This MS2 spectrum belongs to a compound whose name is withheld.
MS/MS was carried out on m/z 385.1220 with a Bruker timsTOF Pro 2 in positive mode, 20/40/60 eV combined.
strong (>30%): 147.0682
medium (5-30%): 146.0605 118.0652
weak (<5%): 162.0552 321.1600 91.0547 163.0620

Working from [M+H]+: M = 385.1220 - 1.0073 = 384.1147 Da.
Formula: C20H20N2O4S, +0.9 ppm, RDBE 12 (one of 152 candidates at 10 ppm).
Reading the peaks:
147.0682 C9H9NO+, loss of C11H12NO3S
146.0605 C9H8NO+, loss of C11H13NO3S
118.0652 C8H8N+, loss of C12H13NO4S
Fragment-to-structure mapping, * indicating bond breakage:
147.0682 *Nc1ccc2occ(C)c2c1
146.0605 *Nc1ccc2occ(C)c2c1
The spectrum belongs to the C20H20N2O4S compound CC(=O)N1CCCc2ccc(S(=O)(=O)Nc3ccc4occ(C)c4c3)cc21.
